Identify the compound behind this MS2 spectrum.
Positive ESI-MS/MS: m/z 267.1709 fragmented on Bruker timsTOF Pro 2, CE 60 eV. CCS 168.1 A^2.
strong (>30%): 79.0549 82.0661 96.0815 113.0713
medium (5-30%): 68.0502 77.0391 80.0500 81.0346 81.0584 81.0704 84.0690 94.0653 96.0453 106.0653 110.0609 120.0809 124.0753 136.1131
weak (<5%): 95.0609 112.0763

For [M+H]+ the neutral molecule weighs 267.1709 - 1.0073 = 266.1636.
Only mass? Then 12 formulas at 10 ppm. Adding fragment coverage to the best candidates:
C7H22N8OS -0.4 ppm, 57%
C14H22N2O3 +2.2 ppm, 100%
C8H23N6O2P +6.1 ppm, 66%
C12H19FN6 -7.1 ppm, 92%
C7H19FN8O2 +8.0 ppm, 69%
Discriminating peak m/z 96.0453: C14H22N2O3 explains as C5H6NO+; C12H19FN6 has no candidate.
Taking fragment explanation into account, C14H22N2O3 ranks highest (+2.2 ppm; RDBE 5).
Product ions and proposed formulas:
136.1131 C9H14N+, loss of C5H9NO3
113.0713 C5H9N2O+, loss of C9H14O2
96.0815 C6H10N+, loss of C8H13NO3
82.0661 C5H8N+, loss of C9H15NO3
80.0500 C5H6N+, loss of C9H17NO3
79.0549 C6H7+, loss of C8H16N2O3
77.0391 C6H5+, loss of C8H18N2O3
Annotated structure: 7-(3-ethoxycyclobutanecarbonyl)-2,7-diazaspiro[4.4]nonan-3-one (C14H22N2O3), CCOC1CC(C(=O)N2CCC3(CNC(=O)C3)C2)C1
